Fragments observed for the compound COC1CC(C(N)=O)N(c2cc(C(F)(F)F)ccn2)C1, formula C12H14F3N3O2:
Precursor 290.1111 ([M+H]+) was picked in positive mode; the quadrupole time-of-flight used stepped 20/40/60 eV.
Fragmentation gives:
1) 117.058 202
2) 126.015 31 "C6H2F2N+"
3) 146.021 84 "C6H3F3N+"
4) 166.047 25
5) 185.045 47 "C9H6F3N+"
6) 186.053 110 "C9H7F3N+"
7) 213.064 1000 "C10H8F3N2+"
8) 245.090 881 "C11H12F3N2O+"
9) 273.085 90 "C12H12F3N2O2+"
10) 290.112 49 "C12H15F3N3O2+"
Collision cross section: 158.1
